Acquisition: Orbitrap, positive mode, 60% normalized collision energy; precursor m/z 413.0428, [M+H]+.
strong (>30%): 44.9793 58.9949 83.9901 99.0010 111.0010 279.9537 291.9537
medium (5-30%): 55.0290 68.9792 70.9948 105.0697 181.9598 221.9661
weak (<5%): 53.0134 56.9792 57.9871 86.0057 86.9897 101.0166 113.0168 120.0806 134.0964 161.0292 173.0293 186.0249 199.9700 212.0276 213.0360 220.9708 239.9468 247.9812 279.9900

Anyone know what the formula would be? C19H17BrN4S
Identify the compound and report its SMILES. Brc1ccc(-c2nnc3sc(CNCCc4ccccc4)cn23)cc1
